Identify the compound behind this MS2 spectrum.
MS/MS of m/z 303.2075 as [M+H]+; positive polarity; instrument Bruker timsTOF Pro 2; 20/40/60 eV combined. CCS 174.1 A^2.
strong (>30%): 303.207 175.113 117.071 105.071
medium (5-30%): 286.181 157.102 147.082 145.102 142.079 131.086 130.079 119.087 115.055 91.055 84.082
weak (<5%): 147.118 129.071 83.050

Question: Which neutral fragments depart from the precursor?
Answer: H3N (ammonia) to 286.181
Question: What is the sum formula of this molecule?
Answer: C18H26N2O2
Question: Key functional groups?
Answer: amide; primary amine; benzene ring; piperidine
Question: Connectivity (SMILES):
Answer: Cc1ccc(C2(C(=O)N3CCCC(N)C3)CCOCC2)cc1
